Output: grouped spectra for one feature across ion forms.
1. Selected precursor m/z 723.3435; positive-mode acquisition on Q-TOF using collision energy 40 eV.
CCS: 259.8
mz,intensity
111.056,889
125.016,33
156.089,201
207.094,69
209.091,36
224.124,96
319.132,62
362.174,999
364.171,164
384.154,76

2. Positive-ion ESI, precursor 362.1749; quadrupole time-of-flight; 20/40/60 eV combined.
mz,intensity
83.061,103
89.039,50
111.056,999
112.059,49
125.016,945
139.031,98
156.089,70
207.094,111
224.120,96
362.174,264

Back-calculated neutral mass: 361.1681 from 723.3435 as [2M+H]+, 361.1676 from 362.1749 as [M+H]+.
1. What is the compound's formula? C18H24ClN5O
2. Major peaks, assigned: from the [M+H]+ precursor, 224.120 C13H19ClN+, 207.094 C13H16Cl+, 156.089 C5H10N5O+, 139.031 C8H8Cl+, 125.016 C7H6Cl+
3. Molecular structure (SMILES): NCCn1cc(C(=O)NCC2(c3ccc(Cl)cc3)CCCCC2)nn1
